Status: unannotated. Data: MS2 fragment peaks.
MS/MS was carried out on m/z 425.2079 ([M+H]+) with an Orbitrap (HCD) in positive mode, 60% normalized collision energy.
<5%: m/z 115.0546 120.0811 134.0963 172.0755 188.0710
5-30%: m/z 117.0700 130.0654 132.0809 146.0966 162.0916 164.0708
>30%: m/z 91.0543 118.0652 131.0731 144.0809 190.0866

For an [M+H]+ ion, the uncharged species has mass 425.2079 - 1.0073 = 424.2006 Da.
Tolerance 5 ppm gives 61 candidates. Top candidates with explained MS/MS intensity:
C17H28N8O3S +0.3 ppm, 100%
C21H29FN2O6 -0.8 ppm, 100%
C24H28N2O5 +1.9 ppm, 100%
Tied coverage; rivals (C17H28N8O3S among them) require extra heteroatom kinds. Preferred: C24H28N2O5, +1.9 ppm, RDBE 12.
Observed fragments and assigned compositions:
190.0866 C11H12NO2+, loss of C13H17NO3
144.0809 C10H10N+, loss of C14H19NO5
131.0731 C9H9N+, loss of C15H20NO5
118.0652 C8H8N+, loss of C16H21NO5
91.0543 C7H7+, loss of C17H22N2O5; benzyl/tropylium
Observed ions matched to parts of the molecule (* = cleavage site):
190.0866 *COC(=O)C(CCc1ccccc1)N*
131.0731 *NC(*)CCc1ccccc1
91.0543 *Cc1ccccc1
Which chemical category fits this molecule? Organic acids and derivatives > Carboxylic acids and derivatives > Amino acids, peptides, and analogues
Identification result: benazepril (C24H28N2O5) with SMILES CCOC(=O)C(CCc1ccccc1)NC1CCc2ccccc2N(CC(=O)O)C1=O.
